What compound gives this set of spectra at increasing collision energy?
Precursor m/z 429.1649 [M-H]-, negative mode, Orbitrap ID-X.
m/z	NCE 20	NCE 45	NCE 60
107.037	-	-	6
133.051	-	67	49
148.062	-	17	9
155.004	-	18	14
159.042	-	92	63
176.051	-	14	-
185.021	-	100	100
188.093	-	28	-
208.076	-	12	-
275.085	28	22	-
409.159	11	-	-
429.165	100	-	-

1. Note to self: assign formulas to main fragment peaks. 409.159 C21H19F2N6O-, 208.076 C14H10NO-, 188.093 C9H10N5-, 148.062 C6H6N5-, 133.051 C6H5N4-
2. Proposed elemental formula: C21H21F3N6O
3. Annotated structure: Cc1nnc2ccc(N3CC4CN(C(=O)Cc5cccc(C(F)(F)F)c5)CC4C3)nn12
